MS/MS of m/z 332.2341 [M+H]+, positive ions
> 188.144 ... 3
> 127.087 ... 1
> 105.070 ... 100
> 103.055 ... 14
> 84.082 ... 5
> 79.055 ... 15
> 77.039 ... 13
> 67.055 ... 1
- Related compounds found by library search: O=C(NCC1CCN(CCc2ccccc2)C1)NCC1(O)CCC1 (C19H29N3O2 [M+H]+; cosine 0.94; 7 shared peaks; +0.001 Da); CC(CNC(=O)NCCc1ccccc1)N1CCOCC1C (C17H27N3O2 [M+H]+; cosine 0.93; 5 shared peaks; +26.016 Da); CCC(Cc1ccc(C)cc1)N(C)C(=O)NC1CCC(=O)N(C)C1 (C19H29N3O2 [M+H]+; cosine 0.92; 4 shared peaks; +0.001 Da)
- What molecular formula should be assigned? C19H29N3O2
- Which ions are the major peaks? 105.070 C8H9+; 103.055 C8H7+; 79.055 C6H7+
- Identify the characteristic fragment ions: 77.039 = phenyl
- Number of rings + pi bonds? 7
- Functional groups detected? alcohol, tertiary amine, urea, benzene ring, pyrrolidine
- Structure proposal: O=C(NCC1CCCN1CCc1ccccc1)NCC1(O)CCC1
- State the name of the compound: 3-[(1-hydroxycyclobutyl)methyl]-1-{[1-(2-phenylethyl)pyrrolidin-2-yl]methyl}urea
- Instrument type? Bruker timsTOF Pro 2
- Energy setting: 60 eV
- CCS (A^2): 184.9
